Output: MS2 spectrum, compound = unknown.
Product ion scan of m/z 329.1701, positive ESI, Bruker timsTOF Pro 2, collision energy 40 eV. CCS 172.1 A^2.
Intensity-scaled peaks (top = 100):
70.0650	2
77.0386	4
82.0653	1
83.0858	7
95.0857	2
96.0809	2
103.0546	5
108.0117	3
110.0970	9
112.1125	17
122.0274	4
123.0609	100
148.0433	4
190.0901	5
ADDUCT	[M+H]+
FORMULA	C16H25FN2O2S
SMILES	CCC1CN(S(C)(=O)=O)CCC1NCc1cc(C)ccc1F
